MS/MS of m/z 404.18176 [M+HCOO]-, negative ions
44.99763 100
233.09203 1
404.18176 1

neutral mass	359.1845
candidate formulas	C11H29N5O6S (-0.8 ppm), C14H25F4N3O3 (+1.0 ppm), C17H27F2N3OS (-2.0 ppm), C19H25N3O4 (-2.6 ppm); 23 CHNOPSFCl formulas within 5 ppm
formula	C19H25N3O4
precursor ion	C20H26N3O6-
rdbe	9
smiles	O=C(NCC1CC(=O)N(c2ccc3c(c2)OCO3)C1)NC1CCCCC1
instrument	Orbitrap ID-X
collision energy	NCE 20%
